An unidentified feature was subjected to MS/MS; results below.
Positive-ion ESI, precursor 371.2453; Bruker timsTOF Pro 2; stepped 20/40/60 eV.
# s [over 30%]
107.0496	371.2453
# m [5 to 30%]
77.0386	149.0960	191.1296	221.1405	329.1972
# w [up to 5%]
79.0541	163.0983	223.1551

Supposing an [M+H]+ ion, M works out to 371.2453 - 1.0073 = 370.2380 Da.
Accurate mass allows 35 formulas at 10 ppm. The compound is C21H30N4O2 (+3.1 ppm, 9 rings plus double bonds).
Explaining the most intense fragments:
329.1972 C18H25N4O2+, loss of propene (C3H6)
223.1551 C11H19N4O+, loss of C10H12O
221.1405 C11H17N4O+, loss of C10H14O
191.1296 C10H15N4+, loss of C11H16O2
149.0960 C10H13O+, loss of C11H18N4O
107.0496 C7H7O+, loss of C14H24N4O
77.0386 C6H5+, loss of C15H26N4O2; phenyl
Fragment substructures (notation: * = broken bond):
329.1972 *Oc1cccc(CN(C)c2cc(N3CCCC(CO)C3)ncn2)c1
223.1551 *N(C)c1cc(N2CCCC(CO)C2)ncn1
221.1405 *N(C)c1cc(N2CCCC(CO)C2)ncn1
191.1296 *C1CCCN(c2cc(N(*)C)ncn2)C1
On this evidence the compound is (1-{6-[methyl({[3-(propan-2-yloxy)phenyl]methyl})amino]pyrimidin-4-yl}piperidin-3-yl)methanol (C21H30N4O2), SMILES CC(C)Oc1cccc(CN(C)c2cc(N3CCCC(CO)C3)ncn2)c1.
